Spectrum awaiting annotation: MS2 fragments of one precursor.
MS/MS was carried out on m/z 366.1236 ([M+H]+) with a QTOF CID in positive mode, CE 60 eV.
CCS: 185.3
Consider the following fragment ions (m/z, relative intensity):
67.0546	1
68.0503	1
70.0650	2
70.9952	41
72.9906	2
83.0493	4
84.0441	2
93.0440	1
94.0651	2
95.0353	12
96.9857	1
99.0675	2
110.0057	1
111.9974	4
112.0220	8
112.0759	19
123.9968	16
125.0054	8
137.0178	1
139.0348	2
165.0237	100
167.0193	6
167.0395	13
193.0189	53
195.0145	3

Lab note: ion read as [M+H]+, so M = 366.1236 - 1.0073 = 365.1163 Da.
102 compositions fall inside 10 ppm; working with C15H19N5O4S (+1.5 ppm; RDBE 9).
Main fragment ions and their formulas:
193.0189 C7H5N4OS+, loss of C8H15NO3
167.0395 C6H7N4S+, loss of C9H13NO4
165.0237 C6H5N4S+, loss of C9H15NO4
112.0759 C6H10NO+, loss of C9H10N4O3S
83.0493 C5H7O+, loss of C10H13N5O3S
Parts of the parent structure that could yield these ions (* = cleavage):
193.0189 *C(=O)c1sc(-c2nnc[nH]2)nc1C
167.0395 *c1sc(-c2nnc[nH]2)nc1C
165.0237 *c1sc(-c2nnc[nH]2)nc1C
112.0759 *CN(*)CC1CCCO1
What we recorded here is 3-{1-[4-methyl-2-(4H-1,2,4-triazol-3-yl)-1,3-thiazol-5-yl]-N-[(oxolan-2-yl)methyl]formamido}propanoic acid, with formula C15H19N5O4S and SMILES Cc1nc(-c2nnc[nH]2)sc1C(=O)N(CCC(=O)O)CC1CCCO1.
